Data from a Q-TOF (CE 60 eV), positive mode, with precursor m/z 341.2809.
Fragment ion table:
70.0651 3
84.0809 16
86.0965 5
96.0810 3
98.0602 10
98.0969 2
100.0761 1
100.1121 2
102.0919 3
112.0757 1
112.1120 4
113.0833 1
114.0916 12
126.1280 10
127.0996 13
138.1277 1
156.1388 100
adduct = [M+H]+
neutral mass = 340.2726
precursor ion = C19H37N2O3+
fragments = 156.1388 C9H18NO+, 127.0996 C7H13NO+, 84.0809 C5H10N+
formula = C19H36N2O3
rdbe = 3
groups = amide, tertiary amine, morpholine
name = N-[2-(cycloheptyloxy)ethyl]-2-(2-ethylmorpholin-4-yl)butanamide
smiles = CCC1CN(C(CC)C(=O)NCCOC2CCCCCC2)CCO1
